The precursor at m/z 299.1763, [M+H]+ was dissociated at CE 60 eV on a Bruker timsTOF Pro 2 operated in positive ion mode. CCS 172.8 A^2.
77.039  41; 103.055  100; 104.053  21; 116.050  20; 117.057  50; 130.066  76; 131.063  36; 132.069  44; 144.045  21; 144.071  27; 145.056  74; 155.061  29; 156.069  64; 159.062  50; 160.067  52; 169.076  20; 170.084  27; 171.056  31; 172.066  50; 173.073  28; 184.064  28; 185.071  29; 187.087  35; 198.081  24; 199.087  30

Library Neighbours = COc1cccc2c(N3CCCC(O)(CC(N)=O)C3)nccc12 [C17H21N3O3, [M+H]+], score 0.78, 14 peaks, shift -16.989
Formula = C18H22N2O2
Precursor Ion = C18H23N2O2+
Fragments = 156.069 C10H8N2+; 130.066 C9H8N+; 103.055 C8H7+
Diagnostic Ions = 77.039 = phenyl
Groups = alcohol; methoxy; benzene ring; pyridine; piperidine
Smiles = COc1cccc2c(N3CCC(C4(O)CC4)CC3)nccc12
